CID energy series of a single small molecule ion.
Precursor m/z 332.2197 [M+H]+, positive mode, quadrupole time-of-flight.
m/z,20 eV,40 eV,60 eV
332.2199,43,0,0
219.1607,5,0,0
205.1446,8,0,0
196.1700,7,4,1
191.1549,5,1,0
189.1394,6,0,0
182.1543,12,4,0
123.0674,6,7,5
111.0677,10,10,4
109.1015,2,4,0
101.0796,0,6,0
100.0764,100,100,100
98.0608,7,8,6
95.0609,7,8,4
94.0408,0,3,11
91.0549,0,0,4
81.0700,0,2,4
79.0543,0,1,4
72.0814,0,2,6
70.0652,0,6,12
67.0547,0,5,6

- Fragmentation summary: 182.1543 C11H20NO+, 100.0764 C5H10NO+, 70.0652 C4H8N+
- What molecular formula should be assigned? C16H25N7O
- Proposed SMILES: O1CCN(CC2(CNc3ccc4nnnn4n3)CCCCC2)CC1
